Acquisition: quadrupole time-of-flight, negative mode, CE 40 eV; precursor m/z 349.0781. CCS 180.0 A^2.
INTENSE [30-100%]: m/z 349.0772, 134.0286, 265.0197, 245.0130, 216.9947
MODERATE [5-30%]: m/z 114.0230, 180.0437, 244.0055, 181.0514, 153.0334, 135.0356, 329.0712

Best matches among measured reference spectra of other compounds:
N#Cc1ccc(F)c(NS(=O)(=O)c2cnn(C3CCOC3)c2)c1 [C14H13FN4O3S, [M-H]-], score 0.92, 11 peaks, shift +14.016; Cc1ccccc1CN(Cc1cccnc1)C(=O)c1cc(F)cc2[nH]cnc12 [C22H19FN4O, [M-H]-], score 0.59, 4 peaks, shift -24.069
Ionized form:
[M-H]-
Formula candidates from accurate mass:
C15H13ClF2N6 (-1.3 ppm), C15H15FN4O3S (+1.4 ppm), C22H16ClFO (-5.7 ppm), C12H16ClF5N2O2 (+9.5 ppm); 116 CHNOPSFCl formulas within 10 ppm
What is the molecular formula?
C15H15FN4O3S
Product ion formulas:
329.0712 C15H13N4O3S-; 265.0197 C10H6FN4O2S-; 245.0130 C10H5N4O2S-
Deduced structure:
N#Cc1ccc(F)c(NS(=O)(=O)c2cnn(C3CCOCC3)c2)c1
